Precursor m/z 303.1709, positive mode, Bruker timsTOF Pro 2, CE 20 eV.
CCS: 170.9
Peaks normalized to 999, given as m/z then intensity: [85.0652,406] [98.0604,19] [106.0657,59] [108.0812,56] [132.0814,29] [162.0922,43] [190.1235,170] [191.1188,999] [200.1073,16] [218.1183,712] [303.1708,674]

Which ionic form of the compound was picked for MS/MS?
[M+H]+
Q: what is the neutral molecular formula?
C17H22N2O3
Key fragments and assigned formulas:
218.1183 C13H16NO2+, 191.1188 C11H15N2O+, 85.0652 C5H9O+
Tentative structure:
C1CCC(=O)N1Cc1cccc(NC(=O)C2(C)CCCO2)c1
